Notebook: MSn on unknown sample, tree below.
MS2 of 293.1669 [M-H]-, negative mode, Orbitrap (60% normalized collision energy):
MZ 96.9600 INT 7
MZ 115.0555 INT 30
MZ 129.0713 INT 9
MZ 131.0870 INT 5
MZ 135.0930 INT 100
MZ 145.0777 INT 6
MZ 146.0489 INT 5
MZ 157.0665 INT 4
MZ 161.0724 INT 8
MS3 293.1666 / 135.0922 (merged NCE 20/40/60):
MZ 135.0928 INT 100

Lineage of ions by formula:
C19H21N2O-, minus C11H10O gives C8H11N2-
FORMULA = C19H22N2O
SMILES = Cc1cc(C)c(NC(=O)C2CC2c2ccccc2C)c(C)n1
NAME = rac-(1R,2R)-2-(2-methylphenyl)-N-(2,4,6-trimethylpyridin-3-yl)cyclopropane-1-carboxamide
